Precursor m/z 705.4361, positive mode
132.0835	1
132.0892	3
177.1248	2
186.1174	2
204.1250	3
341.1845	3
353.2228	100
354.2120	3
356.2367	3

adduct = [2M+H]+
formula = C22H28N2O2
fragments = 353.2228 C22H29N2O2+
smiles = Cc1ccc(C(C)C)c(OC(C)C(=O)Nc2cccc3c2CNCC3)c1
instrument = Bruker timsTOF Pro 2
collision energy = 40 eV
ccs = 276.4
